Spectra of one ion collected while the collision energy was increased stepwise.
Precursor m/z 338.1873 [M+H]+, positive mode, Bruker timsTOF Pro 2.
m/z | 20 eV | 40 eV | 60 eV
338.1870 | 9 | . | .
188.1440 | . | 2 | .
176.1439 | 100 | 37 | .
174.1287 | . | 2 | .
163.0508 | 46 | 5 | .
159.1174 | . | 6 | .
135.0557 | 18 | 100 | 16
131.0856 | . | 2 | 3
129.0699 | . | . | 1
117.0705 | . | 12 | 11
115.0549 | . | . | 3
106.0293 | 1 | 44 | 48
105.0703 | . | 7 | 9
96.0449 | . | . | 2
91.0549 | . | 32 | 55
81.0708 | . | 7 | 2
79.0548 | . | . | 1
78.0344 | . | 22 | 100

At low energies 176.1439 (C12H18N+) dominates the spectrum; 78.0344 (C5H4N+) does so at high energies.
Formula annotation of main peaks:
176.1439 C12H18N+, 163.0508 C8H7N2O2+, 135.0557 C7H7N2O+, 117.0705 C9H9+, 106.0293 C6H4NO+, 91.0549 C7H7+, 78.0344 C5H4N+
Which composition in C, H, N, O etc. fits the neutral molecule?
C20H23N3O2
Compound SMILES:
CC1(c2ccccc2)CCCN(C(=O)CNC(=O)c2ccccn2)C1
What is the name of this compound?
N-[2-(3-methyl-3-phenylpiperidin-1-yl)-2-oxoethyl]pyridine-2-carboxamide
